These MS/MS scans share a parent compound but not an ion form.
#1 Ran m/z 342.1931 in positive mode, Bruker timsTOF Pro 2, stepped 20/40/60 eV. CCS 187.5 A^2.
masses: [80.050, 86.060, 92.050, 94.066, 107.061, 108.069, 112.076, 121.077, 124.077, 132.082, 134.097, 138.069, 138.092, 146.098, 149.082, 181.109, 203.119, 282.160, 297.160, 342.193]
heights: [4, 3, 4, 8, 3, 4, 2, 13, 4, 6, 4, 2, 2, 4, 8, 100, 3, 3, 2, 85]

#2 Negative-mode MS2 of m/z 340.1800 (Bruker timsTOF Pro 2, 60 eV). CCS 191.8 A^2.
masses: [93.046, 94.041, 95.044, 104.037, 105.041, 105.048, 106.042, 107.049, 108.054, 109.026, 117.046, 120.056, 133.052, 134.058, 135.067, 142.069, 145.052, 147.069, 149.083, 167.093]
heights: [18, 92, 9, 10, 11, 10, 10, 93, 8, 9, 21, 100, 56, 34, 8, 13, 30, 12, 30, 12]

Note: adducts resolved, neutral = 341.1858 from 342.1931 as [M+H]+, 341.1873 from 340.1800 as [M-H]-.
- Write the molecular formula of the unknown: C18H23N5O2
- What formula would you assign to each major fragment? from the [M+H]+ precursor, 181.109 C8H13N4O+, 149.082 C7H9N4+, 132.082 C9H10N+, 121.077 C7H9N2+, 94.066 C6H8N+
- Propose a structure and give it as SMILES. n1n[nH]cc1C1CN(CC(=O)N2CCc3ccccc3C2)CC1OC
